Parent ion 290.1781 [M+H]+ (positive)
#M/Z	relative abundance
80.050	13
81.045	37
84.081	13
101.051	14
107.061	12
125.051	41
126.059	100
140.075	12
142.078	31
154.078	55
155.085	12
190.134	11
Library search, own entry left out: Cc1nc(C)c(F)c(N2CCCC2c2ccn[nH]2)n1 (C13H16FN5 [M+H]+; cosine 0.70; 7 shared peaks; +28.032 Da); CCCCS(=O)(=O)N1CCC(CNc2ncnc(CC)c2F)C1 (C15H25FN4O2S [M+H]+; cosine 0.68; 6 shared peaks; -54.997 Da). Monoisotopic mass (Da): 289.1703. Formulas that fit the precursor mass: C14H27NO3S (-1.2 ppm), C15H20FN5 (+1.9 ppm), C9H22F3N5O2 (-6.0 ppm); 8 CHNOPSFCl formulas within 10 ppm. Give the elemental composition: C15H20FN5. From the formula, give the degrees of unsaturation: 8. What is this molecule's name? 5-fluoro-2,4-dimethyl-6-{4-[(1H-pyrazol-5-yl)methyl]piperidin-1-yl}pyrimidine. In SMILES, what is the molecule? Cc1nc(C)c(F)c(N2CCC(Cc3ccn[nH]3)CC2)n1. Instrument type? Bruker timsTOF Pro 2. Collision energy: 60 eV. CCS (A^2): 170.4.
